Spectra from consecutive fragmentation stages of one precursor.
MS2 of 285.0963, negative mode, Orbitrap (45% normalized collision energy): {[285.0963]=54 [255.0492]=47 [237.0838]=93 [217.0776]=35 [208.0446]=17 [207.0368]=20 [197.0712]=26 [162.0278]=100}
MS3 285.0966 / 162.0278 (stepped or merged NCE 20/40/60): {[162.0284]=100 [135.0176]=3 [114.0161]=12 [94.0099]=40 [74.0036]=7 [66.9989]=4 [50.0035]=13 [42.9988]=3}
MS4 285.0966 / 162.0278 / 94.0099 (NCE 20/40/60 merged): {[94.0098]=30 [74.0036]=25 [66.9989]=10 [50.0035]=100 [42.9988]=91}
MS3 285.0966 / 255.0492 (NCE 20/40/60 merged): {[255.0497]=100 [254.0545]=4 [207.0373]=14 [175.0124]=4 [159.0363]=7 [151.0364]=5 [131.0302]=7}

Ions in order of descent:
C12H12F3N4O-, minus C7H9NO gives C5H3F3N3-
C12H12F3N4O-, minus C2H6 gives C10H6F3N4O-
adduct	[M-H]-
formula	C12H13F3N4O
smiles	CCC(C)C1=NN(c2ccc(C(F)(F)F)nn2)C(=O)C1
